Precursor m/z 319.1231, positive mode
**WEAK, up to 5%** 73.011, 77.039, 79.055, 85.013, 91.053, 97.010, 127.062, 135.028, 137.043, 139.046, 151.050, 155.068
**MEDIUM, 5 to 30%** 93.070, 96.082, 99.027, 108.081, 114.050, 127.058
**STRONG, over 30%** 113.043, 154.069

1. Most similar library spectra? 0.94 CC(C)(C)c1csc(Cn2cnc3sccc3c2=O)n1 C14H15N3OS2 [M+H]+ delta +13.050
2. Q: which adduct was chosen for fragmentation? [M+H]+
3. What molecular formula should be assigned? C15H18N4O2S
4. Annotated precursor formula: C15H19N4O2S+
5. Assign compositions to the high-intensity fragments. 154.069 C8H12NS+, 139.046 C7H9NS+
6. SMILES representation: CCn1cc(C#N)c(=O)n(Cc2nc(C(C)(C)C)cs2)c1=O
7. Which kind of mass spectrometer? Bruker timsTOF Pro 2
8. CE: 40 eV
9. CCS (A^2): 175.6
